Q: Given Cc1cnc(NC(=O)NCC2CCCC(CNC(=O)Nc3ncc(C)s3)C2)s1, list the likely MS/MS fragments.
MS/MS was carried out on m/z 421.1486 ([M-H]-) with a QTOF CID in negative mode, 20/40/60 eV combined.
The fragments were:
307.124,100.0 C14H19N4O2S-
113.018,93.3 C4H5N2S-
281.145,41.6 C13H21N4OS-
421.150,3.8 C18H25N6O2S2-
Collision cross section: 204.2
